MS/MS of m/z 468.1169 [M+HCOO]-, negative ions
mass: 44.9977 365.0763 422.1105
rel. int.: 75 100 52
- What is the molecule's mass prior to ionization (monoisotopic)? 423.1188
- Composition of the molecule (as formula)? C21H21N5OS2
- formula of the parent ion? C22H22N5O3S2-
- Exercise: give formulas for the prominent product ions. 422.1105 C21H20N5OS2-
- Which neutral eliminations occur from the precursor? CH2O2 (formic acid from the adduct) to 422.1105
- Which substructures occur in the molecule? ketone, thioether, benzene ring, pyridine, thiophene
- Identify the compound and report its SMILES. CC(=O)CSc1nnc(-c2sc3nc(C)cc(C)c3c2N)n1Cc1ccccc1
- Instrument: Orbitrap ID-X
- CE: NCE 20
